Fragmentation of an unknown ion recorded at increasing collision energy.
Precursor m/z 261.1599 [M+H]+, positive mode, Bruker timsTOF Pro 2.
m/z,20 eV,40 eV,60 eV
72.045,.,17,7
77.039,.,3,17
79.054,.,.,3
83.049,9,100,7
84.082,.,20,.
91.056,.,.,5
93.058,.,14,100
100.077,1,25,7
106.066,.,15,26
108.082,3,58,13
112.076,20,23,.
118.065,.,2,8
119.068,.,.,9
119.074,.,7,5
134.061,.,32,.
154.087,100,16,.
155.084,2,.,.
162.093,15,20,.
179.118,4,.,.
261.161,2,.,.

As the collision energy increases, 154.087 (C8H12NO2+) gives way to 93.058 (C6H7N+) as the dominant ion.
FORMULA	C15H20N2O2
SMILES	CN(C(=O)CCNC(=O)C1CCC1)c1ccccc1
